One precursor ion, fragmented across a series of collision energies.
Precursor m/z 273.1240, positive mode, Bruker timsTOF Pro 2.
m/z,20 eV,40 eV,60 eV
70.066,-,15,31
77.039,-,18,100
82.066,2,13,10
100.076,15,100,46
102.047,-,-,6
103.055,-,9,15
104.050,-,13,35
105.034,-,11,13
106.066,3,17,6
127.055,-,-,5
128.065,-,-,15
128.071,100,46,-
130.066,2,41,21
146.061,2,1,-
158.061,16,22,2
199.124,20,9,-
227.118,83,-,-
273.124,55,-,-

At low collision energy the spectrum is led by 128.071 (C6H10NO2+); at high energy, 77.039 (C6H5+) takes over.
State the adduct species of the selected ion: [M+H]+
Annotate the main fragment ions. 227.118 C14H15N2O+; 199.124 C13H15N2+; 158.061 C10H8NO+; 130.066 C9H8N+; 128.071 C6H10NO2+; 100.076 C5H10NO+; 82.066 C5H8N+; 77.039 C6H5+
Formula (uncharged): C15H16N2O3
Structure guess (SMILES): O=C(O)C1CCCN1Cc1cc(-c2ccccc2)no1
